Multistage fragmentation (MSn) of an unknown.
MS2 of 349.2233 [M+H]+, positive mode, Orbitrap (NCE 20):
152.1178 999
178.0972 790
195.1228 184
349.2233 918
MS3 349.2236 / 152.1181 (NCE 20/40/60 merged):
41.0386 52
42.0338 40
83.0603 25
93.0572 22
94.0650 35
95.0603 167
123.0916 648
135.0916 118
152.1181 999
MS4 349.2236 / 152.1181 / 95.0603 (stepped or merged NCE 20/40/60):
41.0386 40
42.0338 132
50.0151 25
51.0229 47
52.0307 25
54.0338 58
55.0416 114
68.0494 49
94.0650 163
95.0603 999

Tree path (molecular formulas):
C18H29N4O3+, minus C10H15NO3 gives C8H14N3+, minus C3H7N gives C5H7N2+
{"formula": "C18H28N4O3", "smiles": "CCOC(=O)C1CCC(NC(=O)N2CCC(c3cnn(C)c3)C2)CC1"}
